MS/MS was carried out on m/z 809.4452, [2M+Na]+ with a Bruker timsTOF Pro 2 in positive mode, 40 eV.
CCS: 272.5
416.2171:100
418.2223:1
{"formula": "C21H27N7O", "fragments": "416.2171 C21H27N7NaO+"}
